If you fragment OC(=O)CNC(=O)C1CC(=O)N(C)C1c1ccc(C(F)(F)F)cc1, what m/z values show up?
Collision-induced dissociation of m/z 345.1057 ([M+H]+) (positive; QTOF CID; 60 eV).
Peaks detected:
picco 116.0623: 30 | picco 145.0451: 29
picco 159.0421: 20 <C8H6F3+> | picco 164.0431: 22 <C10H6F2+>
picco 165.0518: 100 | picco 183.0419: 26 <C10H6F3+>
picco 185.0577: 24 <C10H8F3+> | picco 188.0688: 100 <C9H9F3N+>
CCS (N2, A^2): 179.0
